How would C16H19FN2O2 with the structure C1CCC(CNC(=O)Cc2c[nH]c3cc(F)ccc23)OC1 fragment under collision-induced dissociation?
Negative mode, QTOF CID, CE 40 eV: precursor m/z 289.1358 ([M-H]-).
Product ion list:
# m/e	height	annotation
148.057	1.00	C9H7FN-
146.041	0.77	C9H5FN-
289.134	0.18	C16H18FN2O2-
126.036	0.06
147.050	0.03	C9H6FN-
CCS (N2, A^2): 178.2
